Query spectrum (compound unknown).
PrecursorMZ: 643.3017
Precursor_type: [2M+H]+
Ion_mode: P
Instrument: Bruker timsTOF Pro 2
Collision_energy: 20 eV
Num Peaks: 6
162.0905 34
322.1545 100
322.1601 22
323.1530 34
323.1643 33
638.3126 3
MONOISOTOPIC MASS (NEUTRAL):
321.1477
Proposed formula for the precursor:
C38H39N6O4+
Identify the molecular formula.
C19H19N3O2
DBE:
12
Structure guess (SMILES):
O=C(NC1CCCOC1c1ccncc1)c1cc2ccccn2c1
Identify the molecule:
N-[(2R,3S)-2-(pyridin-4-yl)oxan-3-yl]indolizine-2-carboxamide
